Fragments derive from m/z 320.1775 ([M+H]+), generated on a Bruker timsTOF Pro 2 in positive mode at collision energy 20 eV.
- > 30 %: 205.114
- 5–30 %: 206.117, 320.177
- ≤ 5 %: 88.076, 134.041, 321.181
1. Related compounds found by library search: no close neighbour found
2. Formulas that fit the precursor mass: C17H22FN3O2 (+1.9 ppm), C15H27FNO3P (-3.2 ppm), C10H19F2N9O (+6.8 ppm); 21 CHNOPSFCl formulas within 10 ppm
3. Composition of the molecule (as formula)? C17H22FN3O2
4. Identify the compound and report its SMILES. CC(C)C(NCc1cc(C#N)ccc1F)C(=O)N1CCOCC1
5. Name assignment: 4-fluoro-3-({[3-methyl-1-(morpholin-4-yl)-1-oxobutan-2-yl]amino}methyl)benzonitrile
